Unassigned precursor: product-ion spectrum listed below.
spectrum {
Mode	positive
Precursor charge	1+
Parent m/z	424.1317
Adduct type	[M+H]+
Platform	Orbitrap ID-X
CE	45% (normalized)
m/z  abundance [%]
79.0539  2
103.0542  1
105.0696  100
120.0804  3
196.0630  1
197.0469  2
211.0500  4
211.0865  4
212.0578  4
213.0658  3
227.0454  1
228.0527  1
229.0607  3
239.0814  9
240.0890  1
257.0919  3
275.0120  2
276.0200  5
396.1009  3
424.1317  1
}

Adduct [M+H]+ -> M = 424.1317 - 1.0073 = 423.1244 Da
Mass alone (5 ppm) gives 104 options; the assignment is C22H21N3O4S, error -2.0 ppm, RDBE 14.
Main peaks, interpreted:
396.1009 C20H18N3O4S+, loss of ethylene (C2H4)
276.0200 C12H8N2O4S+, loss of C10H14N
239.0814 C14H11N2O2+, loss of C8H11NO2S
212.0578 C12H8N2O2+, loss of C10H14NO2S
211.0865 C13H11N2O+, loss of C9H11NO3S
211.0500 C12H7N2O2+, loss of C10H15NO2S
105.0696 C8H9+, loss of C14H13N3O4S
Suggested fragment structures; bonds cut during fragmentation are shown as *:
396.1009 *N1C(=O)c2cc(S(=O)(=O)NCc3cccc(C)c3)ccc2Oc2cccnc21
276.0200 *N1C(=O)c2cc(S(*)(=O)=O)ccc2Oc2cccnc21
239.0814 *c1ccc2c(c1)C(=O)N(CC)c1ncccc1O2
212.0578 *c1ccc2c(c1)C(=O)N(*)c1ncccc1O2
Pretty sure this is c12cccnc1N(CC)C(=O)c1cc(S(=O)(=O)NCc3cccc(C)c3)ccc1O2 - formula checks out as C22H21N3O4S.
